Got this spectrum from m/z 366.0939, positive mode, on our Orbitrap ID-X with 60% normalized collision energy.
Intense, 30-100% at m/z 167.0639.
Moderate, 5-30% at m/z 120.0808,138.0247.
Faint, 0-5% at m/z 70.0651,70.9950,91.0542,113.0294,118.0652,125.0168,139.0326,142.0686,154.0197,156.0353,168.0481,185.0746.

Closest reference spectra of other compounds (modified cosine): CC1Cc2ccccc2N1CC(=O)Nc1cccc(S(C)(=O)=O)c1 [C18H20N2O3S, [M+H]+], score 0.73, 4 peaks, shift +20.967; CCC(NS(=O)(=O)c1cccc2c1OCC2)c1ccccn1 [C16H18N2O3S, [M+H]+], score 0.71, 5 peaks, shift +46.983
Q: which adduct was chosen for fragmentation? [M+H]+
Chemical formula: C16H19N3O3S2
Do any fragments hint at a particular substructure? 91.0542 = benzyl/tropylium
Any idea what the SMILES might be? O=C(NS(=O)(=O)N1CCc2ccccc21)c1sc(CCC)nc1C
